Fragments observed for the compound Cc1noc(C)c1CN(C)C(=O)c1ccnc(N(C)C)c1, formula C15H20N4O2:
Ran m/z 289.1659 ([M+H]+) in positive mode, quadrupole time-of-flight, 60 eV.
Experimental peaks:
#m/z 相対強度 帰属
78.0338 9 C5H4N+
79.0413 19 C5H5N+
80.0495 63 C5H6N+
94.0653 36 C6H8N+
107.0605 65 C6H7N2+
108.0686 15 C6H8N2+
121.0762 38 C7H9N2+
122.0839 100 C7H10N2+
135.0536 8 C7H7N2O+
136.0633 74 C7H8N2O+
137.0704 54 C7H9N2O+
150.0678 11
164.0828 23 C8H10N3O+
165.0895 16
178.0991 16 C9H12N3O+
180.1133 17 C9H14N3O+
CCS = 165.3
